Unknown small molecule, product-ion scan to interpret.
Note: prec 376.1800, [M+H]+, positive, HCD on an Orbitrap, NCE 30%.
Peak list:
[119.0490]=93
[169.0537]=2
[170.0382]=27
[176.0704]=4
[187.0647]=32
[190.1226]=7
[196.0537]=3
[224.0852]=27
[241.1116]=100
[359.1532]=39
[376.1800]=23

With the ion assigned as [M+H]+, the free molecule has mass 376.1800 - 1.0073 = 375.1727.
Elemental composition C18H25N5O2S (-0.5 ppm, RDBE 9), picked from 34 formulas within 5 ppm.
Main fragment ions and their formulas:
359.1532 C18H23N4O2S+, loss of ammonia (H3N)
241.1116 C10H17N4OS+, loss of C8H9NO
224.0852 C10H14N3OS+, loss of C8H12N2O
187.0647 C6H11N4OS+, loss of C12H15NO
119.0490 C8H7O+, loss of C10H19N5OS
Cleaved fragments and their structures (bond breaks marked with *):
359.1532 *C(=O)CSc1nnc(C(NC(=O)c2cccc(C)c2)C(C)C)n1CC
241.1116 *C(c1nnc(SCC(N)=O)n1CC)C(C)C
224.0852 *C(=O)CSc1nnc(C(*)C(C)C)n1CC
187.0647 *c1nnc(SCC(N)=O)n1CC
Everything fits CCn1c(SCC(N)=O)nnc1C(NC(=O)c1cccc(C)c1)C(C)C, a C18H25N5O2S molecule.
